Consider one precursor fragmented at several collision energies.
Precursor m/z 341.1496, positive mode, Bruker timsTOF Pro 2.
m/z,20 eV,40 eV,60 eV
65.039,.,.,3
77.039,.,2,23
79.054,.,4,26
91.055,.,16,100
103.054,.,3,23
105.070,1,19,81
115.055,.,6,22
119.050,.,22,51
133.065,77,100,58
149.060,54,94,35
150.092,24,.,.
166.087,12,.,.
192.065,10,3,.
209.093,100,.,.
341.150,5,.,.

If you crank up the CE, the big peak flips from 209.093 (C10H13N2O3+) to 91.055 (C7H7+).
Precursor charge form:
[M+H]+
Main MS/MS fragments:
209.093 C10H13N2O3+; 192.065 C10H10NO3+; 166.087 C9H12NO2+; 150.092 C9H12NO+; 149.060 C9H9O2+; 133.065 C9H9O+; 119.050 C8H7O+; 115.055 C9H7+
Formula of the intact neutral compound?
C19H20N2O4
Report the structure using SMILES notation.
O=C(NCCc1ccc2c(c1)OCO2)NC1c2ccccc2CC1O
Record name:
1-[2-(1,3-dioxaindan-5-yl)ethyl]-3-[(1S,2R)-2-hydroxy-2,3-dihydro-1H-inden-1-yl]urea
